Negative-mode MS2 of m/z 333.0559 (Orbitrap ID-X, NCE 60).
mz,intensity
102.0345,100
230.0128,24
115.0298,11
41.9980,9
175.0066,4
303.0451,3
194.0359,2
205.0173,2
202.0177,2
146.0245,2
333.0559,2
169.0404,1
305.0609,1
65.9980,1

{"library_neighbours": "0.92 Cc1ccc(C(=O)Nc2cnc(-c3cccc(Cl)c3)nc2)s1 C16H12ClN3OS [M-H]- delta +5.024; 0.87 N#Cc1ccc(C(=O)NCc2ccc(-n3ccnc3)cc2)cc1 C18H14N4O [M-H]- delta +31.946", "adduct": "[M-H]-", "formula": "C18H11ClN4O", "fragments": "230.0128 C11H5ClN3O-; 115.0298 C7H3N2-; 102.0345 C7H4N-", "smiles": "N#Cc1ccc(C(=O)Nc2cnc(-c3cccc(Cl)c3)nc2)cc1"}
